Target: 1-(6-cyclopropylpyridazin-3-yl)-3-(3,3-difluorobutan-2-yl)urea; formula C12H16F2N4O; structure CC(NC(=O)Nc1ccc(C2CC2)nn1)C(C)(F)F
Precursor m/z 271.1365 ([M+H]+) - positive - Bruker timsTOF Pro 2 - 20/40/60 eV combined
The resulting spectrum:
| mass/charge | int | Annotation |
| ----- | ----- | ----- |
| 79.0292 | 4 | C4H3N2+ |
| 80.0496 | 4 |  |
| 92.0496 | 8 |  |
| 93.0547 | 4 |  |
| 109.0760 | 4 |  |
| 110.0723 | 4 |  |
| 119.0605 | 8 | C7H7N2+ |
| 136.0872 | 100 | C7H10N3+ |
| 162.0665 | 21 | C8H8N3O+ |
| 271.1368 | 29 | C12H17F2N4O+ |
Collision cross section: 163.0
